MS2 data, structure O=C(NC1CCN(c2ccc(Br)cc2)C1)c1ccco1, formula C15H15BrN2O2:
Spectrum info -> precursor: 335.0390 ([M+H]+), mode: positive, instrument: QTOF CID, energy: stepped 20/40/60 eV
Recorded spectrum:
77.0386 (3%) | 95.0130 (72%) |
104.0498 (11%) | 105.0572 (6%) |
117.0578 (18%) | 130.0657 (23%) |
143.0731 (10%) | 144.0811 (22%) |
145.0890 (38%) | 154.9495 (27%) |
181.9605 (26%) | 183.9758 (12%) |
221.9914 (11%) | 224.0048 (65%) |
335.0397 (100%)
